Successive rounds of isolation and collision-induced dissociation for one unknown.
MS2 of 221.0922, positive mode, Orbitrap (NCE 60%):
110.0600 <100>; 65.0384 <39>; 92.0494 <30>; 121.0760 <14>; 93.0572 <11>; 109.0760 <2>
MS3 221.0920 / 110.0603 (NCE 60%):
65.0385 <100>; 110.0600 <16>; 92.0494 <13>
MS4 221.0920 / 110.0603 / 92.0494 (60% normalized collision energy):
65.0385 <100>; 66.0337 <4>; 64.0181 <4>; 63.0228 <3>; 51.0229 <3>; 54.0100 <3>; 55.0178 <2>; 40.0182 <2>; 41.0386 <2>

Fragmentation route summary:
C11H13N2O3+, minus C5H5NO2 gives C6H8NO+, minus H2O gives C6H6N+
Note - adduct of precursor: [M+H]+
Composition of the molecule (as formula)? C11H12N2O3
Can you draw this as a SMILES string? c1(CN2CC(C(=O)O)CC2=O)ccccn1
